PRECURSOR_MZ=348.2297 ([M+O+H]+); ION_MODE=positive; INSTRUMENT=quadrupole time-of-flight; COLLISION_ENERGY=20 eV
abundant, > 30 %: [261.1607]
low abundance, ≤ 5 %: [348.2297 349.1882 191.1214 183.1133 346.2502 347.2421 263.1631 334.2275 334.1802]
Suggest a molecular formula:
C19H29N3O2
Fragment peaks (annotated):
261.1607 C15H21N2O2+
Connectivity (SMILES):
COc1ccccc1C(CNC1CCC(=O)N(C)C1)N1CCCC1
What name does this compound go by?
5-{[2-(2-methoxyphenyl)-2-(pyrrolidin-1-yl)ethyl]amino}-1-methylpiperidin-2-one
